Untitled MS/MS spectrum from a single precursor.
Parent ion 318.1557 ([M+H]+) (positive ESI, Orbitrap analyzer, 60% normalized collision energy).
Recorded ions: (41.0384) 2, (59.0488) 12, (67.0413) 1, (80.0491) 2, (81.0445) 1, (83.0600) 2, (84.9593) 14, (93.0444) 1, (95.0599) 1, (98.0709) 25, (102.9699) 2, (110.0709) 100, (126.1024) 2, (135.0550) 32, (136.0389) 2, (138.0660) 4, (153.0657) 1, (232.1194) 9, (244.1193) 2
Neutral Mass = 317.1488
Precursor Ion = C15H20N5O3+
Fragments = 232.1194 C11H14N5O+, 135.0550 C7H7N2O+, 110.0709 C5H8N3+, 98.0709 C4H8N3+, 59.0488 C3H7O+
Formula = C15H19N5O3
Rdbe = 9
Groups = amide, pyrazole, pyrimidine
Smiles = CCOCC(=O)Nc1cc(C)nn1-c1nc(=O)c2c([nH]1)CCC2
